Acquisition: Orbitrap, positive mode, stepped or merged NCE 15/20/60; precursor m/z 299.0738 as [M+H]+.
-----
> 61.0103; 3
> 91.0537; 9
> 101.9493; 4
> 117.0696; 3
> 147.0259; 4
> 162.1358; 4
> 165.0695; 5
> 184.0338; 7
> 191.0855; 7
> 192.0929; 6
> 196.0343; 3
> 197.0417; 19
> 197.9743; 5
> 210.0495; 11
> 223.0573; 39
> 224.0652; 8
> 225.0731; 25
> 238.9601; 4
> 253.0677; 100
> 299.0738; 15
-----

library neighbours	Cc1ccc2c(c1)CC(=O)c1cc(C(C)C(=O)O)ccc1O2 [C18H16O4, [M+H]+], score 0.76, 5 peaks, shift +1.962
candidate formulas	C9H16ClFN4O2S (-0.4 ppm), C17H14O3S (+0.5 ppm), C17H12ClFN2 (-2.6 ppm); 32 CHNOPSFCl formulas within 5 ppm
formula	C17H14O3S
rdbe	11
class	Benzothiepins / Dibenzothiepins
groups	carboxylic acid; ketone; benzene ring
smiles	CC(C(=O)O)c1ccc2c(c1)CC(=O)c1ccccc1S2
name	zaltoprofen
